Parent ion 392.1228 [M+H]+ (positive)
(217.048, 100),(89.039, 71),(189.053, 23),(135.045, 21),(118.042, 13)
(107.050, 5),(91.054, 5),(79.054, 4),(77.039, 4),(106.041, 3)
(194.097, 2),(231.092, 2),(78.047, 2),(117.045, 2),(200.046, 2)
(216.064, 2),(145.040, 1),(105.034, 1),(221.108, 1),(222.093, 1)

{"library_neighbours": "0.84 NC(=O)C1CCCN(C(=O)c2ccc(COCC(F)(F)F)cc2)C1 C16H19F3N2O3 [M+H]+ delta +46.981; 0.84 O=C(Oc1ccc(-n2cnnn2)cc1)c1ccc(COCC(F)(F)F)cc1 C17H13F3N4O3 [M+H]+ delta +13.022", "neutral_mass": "391.1144", "formula": "C19H16F3N3O3", "rdbe": "12", "smiles": "Cc1cc(-c2nnco2)ccc1NC(=O)c1ccc(COCC(F)(F)F)cc1", "instrument": "Bruker timsTOF Pro 2", "collision_energy": "60 eV", "ccs": "201.5"}
